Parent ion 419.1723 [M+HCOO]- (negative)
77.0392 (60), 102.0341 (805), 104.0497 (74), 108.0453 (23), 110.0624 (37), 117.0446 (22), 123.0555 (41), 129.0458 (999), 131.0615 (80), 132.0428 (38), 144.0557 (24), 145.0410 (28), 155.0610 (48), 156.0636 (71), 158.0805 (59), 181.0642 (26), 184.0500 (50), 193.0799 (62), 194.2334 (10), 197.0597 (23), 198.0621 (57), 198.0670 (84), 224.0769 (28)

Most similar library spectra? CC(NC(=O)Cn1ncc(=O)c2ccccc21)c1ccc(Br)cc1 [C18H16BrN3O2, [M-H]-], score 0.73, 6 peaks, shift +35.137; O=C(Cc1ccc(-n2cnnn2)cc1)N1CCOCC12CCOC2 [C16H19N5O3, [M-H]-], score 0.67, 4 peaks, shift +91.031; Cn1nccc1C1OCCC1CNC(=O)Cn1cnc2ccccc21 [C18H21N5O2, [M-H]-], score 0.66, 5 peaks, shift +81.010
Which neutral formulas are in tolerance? C22H22N4O2 (-0.5 ppm), C18H18N10 (+6.7 ppm), C14H31FN2O4S2 (+8.5 ppm); 79 CHNOPSFCl formulas within 10 ppm
MolecularFormula: C22H22N4O2
Ring/double-bond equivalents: 14
Structure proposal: O=C(NCc1ccccc1)C1CCN(C(=O)c2cnc3ccccc3n2)CC1
Instrument: Bruker timsTOF Pro 2
Collision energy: 60 eV
Collision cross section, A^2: 211.5
